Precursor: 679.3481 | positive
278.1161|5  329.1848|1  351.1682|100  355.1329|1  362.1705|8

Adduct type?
[2M+Na]+
Chemical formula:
C19H24N2O3
For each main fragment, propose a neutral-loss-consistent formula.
351.1682 C19H24N2NaO3+, 278.1161 C16H17NNaO2+
Any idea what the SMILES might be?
CNC(=O)CC1(O)CCCN(C(=O)c2ccc3c(c2)CCC=C3)C1
Instrument:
Bruker timsTOF Pro 2
Energy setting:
20/40/60 eV combined
Collision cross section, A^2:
259.9
